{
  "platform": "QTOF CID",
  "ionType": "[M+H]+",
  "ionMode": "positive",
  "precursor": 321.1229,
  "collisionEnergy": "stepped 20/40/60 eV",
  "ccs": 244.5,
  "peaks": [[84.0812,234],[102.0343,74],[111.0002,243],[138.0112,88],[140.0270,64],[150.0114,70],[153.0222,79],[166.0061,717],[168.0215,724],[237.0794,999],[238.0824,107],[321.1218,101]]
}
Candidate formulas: C14H17ClN6O (+1.2 ppm), C10H18FN6O3P (-1.8 ppm), C13H21ClF4O2 (-3.1 ppm); 59 CHNOPSFCl formulas within 10 ppm. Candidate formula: C14H17ClN6O. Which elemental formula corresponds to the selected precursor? C14H18ClN6O+. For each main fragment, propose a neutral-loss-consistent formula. 237.0794 C12H14ClN2O+; 168.0215 C8H7ClNO+; 166.0061 C8H5ClNO+; 138.0112 C7H5ClN+; 111.0002 C6H4Cl+. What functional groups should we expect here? amide, aniline nitrogen, benzene ring, pyrrolidine, aryl chloride. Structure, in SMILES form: Cn1nnnc1CNc1ccc(Cl)cc1C(=O)N1CCCC1.
